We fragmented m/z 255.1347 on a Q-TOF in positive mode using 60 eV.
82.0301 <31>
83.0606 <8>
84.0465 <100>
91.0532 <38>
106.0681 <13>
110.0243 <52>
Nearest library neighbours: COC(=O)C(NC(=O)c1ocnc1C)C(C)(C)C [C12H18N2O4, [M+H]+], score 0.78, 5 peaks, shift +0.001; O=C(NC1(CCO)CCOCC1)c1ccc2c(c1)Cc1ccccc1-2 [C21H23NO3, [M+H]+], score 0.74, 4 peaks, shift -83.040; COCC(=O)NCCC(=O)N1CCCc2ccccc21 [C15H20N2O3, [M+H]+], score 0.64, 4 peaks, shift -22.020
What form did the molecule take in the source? [M+H]+
Formula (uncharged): C12H18N2O4
Label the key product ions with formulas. 110.0243 C5H4NO2+; 91.0532 C7H7+; 83.0606 C4H7N2+; 82.0301 C4H4NO+
Which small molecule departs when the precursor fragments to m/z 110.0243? C7H15NO2
Translate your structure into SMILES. CCC(CC)(CNC(=O)c1ocnc1C)C(=O)O
Q: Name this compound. 2-ethyl-2-{[(4-methyl-1,3-oxazol-5-yl)formamido]methyl}butanoic acid
